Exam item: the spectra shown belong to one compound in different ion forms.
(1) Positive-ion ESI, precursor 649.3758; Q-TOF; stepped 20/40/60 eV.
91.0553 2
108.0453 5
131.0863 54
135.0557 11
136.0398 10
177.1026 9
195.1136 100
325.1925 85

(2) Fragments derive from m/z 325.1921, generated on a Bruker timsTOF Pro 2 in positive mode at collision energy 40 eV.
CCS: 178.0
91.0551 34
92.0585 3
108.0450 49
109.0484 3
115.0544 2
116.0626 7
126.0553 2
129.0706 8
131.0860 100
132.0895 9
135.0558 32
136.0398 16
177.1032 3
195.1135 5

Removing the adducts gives 324.1843 from 649.3758 as [2M+H]+; 324.1848 from 325.1921 as [M+H]+.
What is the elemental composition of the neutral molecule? C20H24N2O2
Assign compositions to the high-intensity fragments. from the [2M+H]+ precursor, 325.1925 C20H25N2O2+; 195.1136 C10H15N2O2+; 136.0398 C7H6NO2+; 135.0557 C7H7N2O+; 131.0863 C10H11+
Structure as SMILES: c1cccc2c1CCC(N(CCC)C(=O)c1cc(C)cc(O)n1)C2
Molecule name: 6-hydroxy-4-methyl-N-propyl-N-(1,2,3,4-tetrahydronaphthalen-2-yl)pyridine-2-carboxamide
